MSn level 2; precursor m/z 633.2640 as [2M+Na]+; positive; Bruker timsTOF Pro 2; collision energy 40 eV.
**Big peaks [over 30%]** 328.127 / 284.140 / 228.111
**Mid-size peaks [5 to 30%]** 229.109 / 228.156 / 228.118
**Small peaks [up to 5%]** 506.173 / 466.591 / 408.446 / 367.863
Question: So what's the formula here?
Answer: C15H19N3O4
Question: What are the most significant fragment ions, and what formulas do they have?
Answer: 328.127 C15H19N3NaO4+; 228.111 C11H15N3NaO+
Question: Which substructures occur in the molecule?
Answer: carboxylic acid; amide; aniline nitrogen; benzene ring; piperazine
Question: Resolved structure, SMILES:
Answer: CC(C(=O)O)C(=O)N1CCN(c2ccc(C(N)=O)cc2)CC1
